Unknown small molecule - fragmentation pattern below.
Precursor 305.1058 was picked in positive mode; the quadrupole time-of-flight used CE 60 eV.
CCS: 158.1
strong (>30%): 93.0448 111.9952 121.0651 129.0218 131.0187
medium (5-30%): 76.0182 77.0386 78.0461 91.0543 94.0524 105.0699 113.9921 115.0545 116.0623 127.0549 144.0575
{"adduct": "[M+H]+", "neutral_mass": "304.0979", "precursor_ion": "C16H18ClN2O2+", "fragments": "129.0218 C5H6ClN2+; 121.0651 C8H9O+; 111.9952 C5H3ClN+; 94.0524 C5H6N2+; 93.0448 C5H5N2+; 91.0543 C7H7+; 77.0386 C6H5+; 76.0182 C5H2N+", "diagnostic_ions": "121.0651 = methoxybenzyl, 91.0543 = benzyl/tropylium, 77.0386 = phenyl", "formula": "C16H17ClN2O2", "rdbe": "9", "groups": "amide; methoxy; benzene ring; pyridine; aryl chloride", "smiles": "COc1ccc(CCCC(=O)Nc2ncccc2Cl)cc1"}
